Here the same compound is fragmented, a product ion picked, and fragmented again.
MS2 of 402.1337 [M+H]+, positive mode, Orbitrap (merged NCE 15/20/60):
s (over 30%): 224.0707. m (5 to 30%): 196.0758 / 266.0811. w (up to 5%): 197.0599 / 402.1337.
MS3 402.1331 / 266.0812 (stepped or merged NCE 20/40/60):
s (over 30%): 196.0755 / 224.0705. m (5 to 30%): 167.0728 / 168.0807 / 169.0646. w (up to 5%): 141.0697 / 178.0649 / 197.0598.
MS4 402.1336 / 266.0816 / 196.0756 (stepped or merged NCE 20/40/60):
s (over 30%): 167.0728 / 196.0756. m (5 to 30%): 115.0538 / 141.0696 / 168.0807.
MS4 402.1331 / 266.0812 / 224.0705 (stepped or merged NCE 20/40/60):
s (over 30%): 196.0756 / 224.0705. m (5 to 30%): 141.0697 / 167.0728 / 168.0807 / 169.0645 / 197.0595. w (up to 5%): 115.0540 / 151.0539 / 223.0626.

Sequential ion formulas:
C24H20NO5+, minus C8H8O2 gives C16H12NO3+, minus C3H2O2 gives C13H10NO+
C24H20NO5+, minus C8H8O2 gives C16H12NO3+, minus C2H2O gives C14H10NO2+
FORMULA	C24H19NO5
CLASS	Benzenoids > Phenol esters
NAME	Oxyphenisatin acetate
SMILES	CC(=O)Oc1ccc(C2(c3ccc(OC(C)=O)cc3)C(=O)Nc3ccccc32)cc1
